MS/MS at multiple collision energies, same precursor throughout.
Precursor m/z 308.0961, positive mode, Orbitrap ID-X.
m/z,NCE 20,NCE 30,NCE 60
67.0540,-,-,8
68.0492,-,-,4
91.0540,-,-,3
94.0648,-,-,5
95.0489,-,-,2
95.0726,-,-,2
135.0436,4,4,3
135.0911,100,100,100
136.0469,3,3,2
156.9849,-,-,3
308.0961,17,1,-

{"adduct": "[M+H]+", "formula": "C15H15ClFN3O", "smiles": "Cn1nc(CNC(=O)c2c(F)cccc2Cl)cc1C1CC1"}
